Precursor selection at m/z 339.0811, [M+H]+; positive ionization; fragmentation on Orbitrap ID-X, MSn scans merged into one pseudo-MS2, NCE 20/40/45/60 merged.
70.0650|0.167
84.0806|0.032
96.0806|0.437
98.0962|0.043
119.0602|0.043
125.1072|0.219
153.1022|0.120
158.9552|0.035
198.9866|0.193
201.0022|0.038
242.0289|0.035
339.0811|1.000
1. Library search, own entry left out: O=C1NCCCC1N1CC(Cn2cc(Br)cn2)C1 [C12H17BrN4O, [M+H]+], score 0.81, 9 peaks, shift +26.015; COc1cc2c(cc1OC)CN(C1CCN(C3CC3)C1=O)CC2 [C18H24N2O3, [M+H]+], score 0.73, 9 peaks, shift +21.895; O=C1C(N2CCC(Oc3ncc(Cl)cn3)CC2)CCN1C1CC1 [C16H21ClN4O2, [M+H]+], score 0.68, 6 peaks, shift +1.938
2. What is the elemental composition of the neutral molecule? C14H19BrN4O
3. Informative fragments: 70.0650 = pyrrolinium (proline/pyrrolidine immonium)
4. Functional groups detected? lactam; tertiary amine; pyrazole; aryl bromide
5. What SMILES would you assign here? O=C1C(N2CC(Cn3cc(Br)cn3)C2)CCN1C1CC1
